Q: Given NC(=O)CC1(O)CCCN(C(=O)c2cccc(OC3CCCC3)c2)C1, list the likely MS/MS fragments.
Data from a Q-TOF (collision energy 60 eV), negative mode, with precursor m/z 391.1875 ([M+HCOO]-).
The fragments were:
over 30% | 92.0285,160.0388,216.0672
5 to 30% | 96.0444,118.0299,160.0465,161.0463,162.0530,199.0612,199.0640,200.0876,203.1050,217.0765,218.0812,286.1467
up to 5% | 94.0299,147.0303,175.0257
CCS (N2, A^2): 189.5
